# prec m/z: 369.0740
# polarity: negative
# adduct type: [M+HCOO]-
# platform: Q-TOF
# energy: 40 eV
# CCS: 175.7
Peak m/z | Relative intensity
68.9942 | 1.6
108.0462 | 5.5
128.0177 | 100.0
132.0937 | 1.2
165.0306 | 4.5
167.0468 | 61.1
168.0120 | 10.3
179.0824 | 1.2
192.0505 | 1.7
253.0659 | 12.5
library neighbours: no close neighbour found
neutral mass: 324.0755
formula: C12H15F3N2O3S
fragments: 168.0120 C7H6NO2S-; 128.0177 C5H6NOS-
rdbe: 5
smiles: Cc1sc(=O)n(CC(=O)N2CCC(O)(C(F)(F)F)C2)c1C
name: 3-{2-[3-hydroxy-3-(trifluoromethyl)pyrrolidin-1-yl]-2-oxoethyl}-4,5-dimethyl-2,3-dihydro-1,3-thiazol-2-one
